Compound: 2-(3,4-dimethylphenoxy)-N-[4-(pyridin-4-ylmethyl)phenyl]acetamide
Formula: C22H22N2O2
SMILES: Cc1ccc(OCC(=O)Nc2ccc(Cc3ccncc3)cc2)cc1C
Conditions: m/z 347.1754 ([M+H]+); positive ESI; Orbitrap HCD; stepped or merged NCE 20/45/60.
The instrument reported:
# DOMINANT
347.175 [C22H23N2O2+], 225.102 [C14H13N2O+]
# INTERMEDIATE
184.099 [C12H12N2+], 135.080 [C9H11O+], 183.104
# MINOR
107.085 [C8H11+], 197.107 [C13H13N2+], 182.096, 185.107 [C12H13N2+], 123.024, 105.070 [C8H9+], 302.105
